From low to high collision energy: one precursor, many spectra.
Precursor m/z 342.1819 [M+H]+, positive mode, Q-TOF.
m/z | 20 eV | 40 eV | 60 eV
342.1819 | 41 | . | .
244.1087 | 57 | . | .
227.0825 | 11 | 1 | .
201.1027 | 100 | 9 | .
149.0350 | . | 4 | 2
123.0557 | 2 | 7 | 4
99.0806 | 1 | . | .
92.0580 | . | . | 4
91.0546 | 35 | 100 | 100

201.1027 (C12H13N2O+) is most intense at low collision energy but is overtaken by 91.0546 (C7H7+) at high collision energy.
Formula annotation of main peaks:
244.1087 C13H14N3O2+, 227.0825 C13H11N2O2+, 201.1027 C12H13N2O+, 91.0546 C7H7+
What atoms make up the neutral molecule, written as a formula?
C19H23N3O3
Connectivity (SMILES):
c1(NC(=O)NC2(C)CCOCC2)ccnc(OCc2ccccc2)c1
